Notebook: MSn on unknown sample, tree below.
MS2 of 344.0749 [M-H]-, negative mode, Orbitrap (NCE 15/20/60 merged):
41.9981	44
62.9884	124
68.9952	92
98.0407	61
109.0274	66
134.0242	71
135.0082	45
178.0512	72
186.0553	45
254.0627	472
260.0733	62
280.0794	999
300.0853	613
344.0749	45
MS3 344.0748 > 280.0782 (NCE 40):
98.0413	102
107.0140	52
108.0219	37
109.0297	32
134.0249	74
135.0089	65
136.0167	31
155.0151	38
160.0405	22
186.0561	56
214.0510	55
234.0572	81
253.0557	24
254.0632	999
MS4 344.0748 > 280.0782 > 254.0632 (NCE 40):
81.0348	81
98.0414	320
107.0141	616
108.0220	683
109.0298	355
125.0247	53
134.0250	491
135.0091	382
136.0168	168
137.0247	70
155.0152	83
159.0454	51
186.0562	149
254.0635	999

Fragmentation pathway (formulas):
C15H13F3NO5- -(CHFO2)-> C14H12F2NO3- -(C2H2)-> C12H10F2NO3-
Q: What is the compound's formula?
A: C15H14F3NO5
Q: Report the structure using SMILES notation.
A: O=C(c1ccc2c(c1)OCCO2)N1CCC(C(=O)O)(C(F)(F)F)C1
